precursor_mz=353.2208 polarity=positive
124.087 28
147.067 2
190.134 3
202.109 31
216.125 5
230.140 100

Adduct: [M+H]+
Neutral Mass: 352.2124
Formula: C18H24N8
Smiles: Cc1nc(N2CCCCC2c2nnc3n2CCCC3)c2cnn(C)c2n1
Instrument: Bruker timsTOF Pro 2
Collision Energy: 40 eV
